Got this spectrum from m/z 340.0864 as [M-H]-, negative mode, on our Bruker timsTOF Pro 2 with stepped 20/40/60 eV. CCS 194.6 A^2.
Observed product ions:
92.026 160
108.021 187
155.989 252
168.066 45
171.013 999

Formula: C15H19NO6S. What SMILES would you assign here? CS(=O)(=O)c1ccc(OCCC(=O)N2CCC(C(=O)O)C2)cc1. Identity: 1-[3-(4-methanesulfonylphenoxy)propanoyl]pyrrolidine-3-carboxylic acid.
